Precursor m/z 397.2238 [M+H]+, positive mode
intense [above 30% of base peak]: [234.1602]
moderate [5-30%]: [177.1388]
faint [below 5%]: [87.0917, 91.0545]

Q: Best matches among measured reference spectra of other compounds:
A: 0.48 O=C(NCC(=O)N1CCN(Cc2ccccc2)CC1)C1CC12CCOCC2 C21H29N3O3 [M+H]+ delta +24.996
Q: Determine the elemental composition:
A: C22H28N4O3
Q: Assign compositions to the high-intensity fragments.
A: 234.1602 C13H20N3O+; 177.1388 C11H17N2+; 91.0545 C7H7+
Q: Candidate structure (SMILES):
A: COc1cccc(CNC(=O)N2CCN(C(=O)N(C)Cc3ccccc3)CC2)c1
Q: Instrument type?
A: Orbitrap ID-X
Q: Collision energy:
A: NCE 15%
